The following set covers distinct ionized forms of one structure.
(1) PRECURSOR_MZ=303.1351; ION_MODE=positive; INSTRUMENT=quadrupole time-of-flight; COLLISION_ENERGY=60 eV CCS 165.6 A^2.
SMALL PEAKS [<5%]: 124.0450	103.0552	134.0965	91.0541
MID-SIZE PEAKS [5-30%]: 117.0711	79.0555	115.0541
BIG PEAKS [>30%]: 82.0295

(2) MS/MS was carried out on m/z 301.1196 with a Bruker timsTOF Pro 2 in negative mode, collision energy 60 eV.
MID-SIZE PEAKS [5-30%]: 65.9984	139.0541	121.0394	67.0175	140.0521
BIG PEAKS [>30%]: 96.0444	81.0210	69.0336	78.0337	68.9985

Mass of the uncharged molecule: 302.1278 from 303.1351 as [M+H]+; 302.1269 from 301.1196 as [M-H]-.
1. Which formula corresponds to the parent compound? C16H18N2O4
2. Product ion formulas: from the [M+H]+ precursor, 117.0711 C9H9+; 115.0541 C9H7+; 82.0295 C4H4NO+; 79.0555 C6H7+
3. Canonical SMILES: Cc1noc(C)c1C(=O)NCC(C)(C(=O)O)c1ccccc1
